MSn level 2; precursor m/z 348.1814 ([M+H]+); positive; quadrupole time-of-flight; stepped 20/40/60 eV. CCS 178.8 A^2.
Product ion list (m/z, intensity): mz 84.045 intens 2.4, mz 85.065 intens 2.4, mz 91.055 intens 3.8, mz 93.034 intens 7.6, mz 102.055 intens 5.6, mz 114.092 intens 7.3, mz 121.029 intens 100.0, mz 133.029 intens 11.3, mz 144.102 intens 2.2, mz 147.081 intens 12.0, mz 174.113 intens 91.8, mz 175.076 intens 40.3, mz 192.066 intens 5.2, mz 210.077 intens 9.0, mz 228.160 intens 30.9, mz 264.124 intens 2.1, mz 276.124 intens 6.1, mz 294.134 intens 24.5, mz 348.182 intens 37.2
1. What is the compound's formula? C19H25NO5
2. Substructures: carboxylic acid; amide; benzene ring
3. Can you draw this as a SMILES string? O=C(O)CCN(C(=O)c1ccccc1OCC1CC1)C1CCOCC1
4. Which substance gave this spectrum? 3-{1-[2-(cyclopropylmethoxy)phenyl]-N-(oxan-4-yl)formamido}propanoic acid
